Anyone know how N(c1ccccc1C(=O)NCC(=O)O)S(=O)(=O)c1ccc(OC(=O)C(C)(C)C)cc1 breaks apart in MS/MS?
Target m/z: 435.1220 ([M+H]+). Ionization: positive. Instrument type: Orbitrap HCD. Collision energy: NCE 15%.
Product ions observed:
57.0698 35
120.0443 5
149.0708 3
177.0659 41
194.0684 4
276.0324 8
360.0895 100
378.0999 3
389.1159 4
417.1109 4
435.1222 9
